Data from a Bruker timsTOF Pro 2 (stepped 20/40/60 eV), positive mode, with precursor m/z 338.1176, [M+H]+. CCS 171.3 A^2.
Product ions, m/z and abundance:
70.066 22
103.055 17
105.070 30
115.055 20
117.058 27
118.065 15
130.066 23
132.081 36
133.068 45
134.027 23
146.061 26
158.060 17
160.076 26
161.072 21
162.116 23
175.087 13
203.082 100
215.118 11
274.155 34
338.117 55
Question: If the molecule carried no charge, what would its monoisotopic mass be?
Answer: 337.1096
Question: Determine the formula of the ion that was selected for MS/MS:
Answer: C15H20N3O4S+
Question: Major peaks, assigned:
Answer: 203.082 C11H11N2O2+, 160.076 C10H10NO+, 146.061 C9H8NO+, 134.027 C4H8NO2S+, 132.081 C9H10N+, 130.066 C9H8N+, 117.058 C8H7N+, 105.070 C8H9+
Question: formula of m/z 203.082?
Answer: C11H11N2O2+
Question: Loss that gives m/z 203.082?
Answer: C4H9NO2S
Question: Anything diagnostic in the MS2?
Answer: 70.066 = pyrrolinium (proline/pyrrolidine immonium)
Question: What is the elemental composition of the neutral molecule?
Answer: C15H19N3O4S
Question: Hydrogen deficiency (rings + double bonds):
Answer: 8
Question: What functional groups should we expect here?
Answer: imide, aniline nitrogen, sulfonamide, benzene ring, pyrrolidine
Question: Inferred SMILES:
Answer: O=C1CC(c2ccc(NS(=O)(=O)N3CCCC3)cc2)CC(=O)N1
